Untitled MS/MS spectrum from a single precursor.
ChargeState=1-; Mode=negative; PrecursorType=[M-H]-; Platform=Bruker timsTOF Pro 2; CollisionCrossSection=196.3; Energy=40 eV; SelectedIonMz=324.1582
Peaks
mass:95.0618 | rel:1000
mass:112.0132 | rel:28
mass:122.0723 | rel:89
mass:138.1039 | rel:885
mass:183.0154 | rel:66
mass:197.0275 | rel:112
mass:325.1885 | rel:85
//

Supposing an [M-H]- ion, M works out to 324.1582 + 1.0073 = 325.1655 Da.
Elemental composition C16H19N7O (+1.1 ppm, RDBE 11), picked from 32 formulas within 10 ppm.
Going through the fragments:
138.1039 C7H12N3-, loss of C9H6N4O
122.0723 C6H8N3-, loss of C10H10N4O
95.0618 C5H7N2-, loss of C11H11N5O
Structural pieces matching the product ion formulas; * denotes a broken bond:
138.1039 *NC(C)Cc1cc(C)[nH]n1
95.0618 *Cc1cc(C)[nH]n1
The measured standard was 3-[1-(5-methyl-1H-pyrazol-3-yl)propan-2-yl]-1-[1-(pyridin-2-yl)-1H-pyrazol-4-yl]urea (C16H19N7O), SMILES Cc1cc(CC(C)NC(=O)Nc2cnn(-c3ccccn3)c2)n[nH]1.
